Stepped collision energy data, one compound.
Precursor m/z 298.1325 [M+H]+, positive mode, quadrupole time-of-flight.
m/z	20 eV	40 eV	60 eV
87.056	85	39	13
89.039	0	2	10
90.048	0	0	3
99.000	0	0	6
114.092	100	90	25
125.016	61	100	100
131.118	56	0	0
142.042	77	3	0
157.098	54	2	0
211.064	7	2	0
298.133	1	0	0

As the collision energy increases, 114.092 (C6H12NO+) gives way to 125.016 (C7H6Cl+) as the dominant ion.
{"fragments": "157.098 C7H13N2O2+, 142.042 C7H9ClN+, 131.118 C6H15N2O+, 125.016 C7H6Cl+, 114.092 C6H12NO+, 87.056 C3H7N2O+", "formula": "C14H20ClN3O2", "smiles": "CC(C)C(=O)NCCNC(=O)NCc1ccccc1Cl", "name": "N-[2-({[(2-chlorophenyl)methyl]carbamoyl}amino)ethyl]-2-methylpropanamide"}
